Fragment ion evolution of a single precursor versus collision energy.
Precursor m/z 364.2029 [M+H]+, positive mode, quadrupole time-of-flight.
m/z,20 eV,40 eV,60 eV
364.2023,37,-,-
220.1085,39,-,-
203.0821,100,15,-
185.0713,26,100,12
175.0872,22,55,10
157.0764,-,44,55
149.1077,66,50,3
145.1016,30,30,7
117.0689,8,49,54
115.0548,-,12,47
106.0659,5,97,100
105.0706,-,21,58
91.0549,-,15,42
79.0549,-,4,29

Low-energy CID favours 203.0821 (C11H11N2O2+), whereas high-energy CID favours 106.0659 (C7H8N+).
{"fragments": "220.1085 C11H14N3O2+; 203.0821 C11H11N2O2+; 185.0713 C11H9N2O+; 175.0872 C10H11N2O+; 157.0764 C10H9N2+; 149.1077 C9H13N2+; 145.1016 C11H13+; 117.0689 C9H9+", "formula": "C22H25N3O2", "smiles": "Cc1ccccc1C1(CNC(=O)N2CCNC(=O)C2c2ccccc2)CC1"}
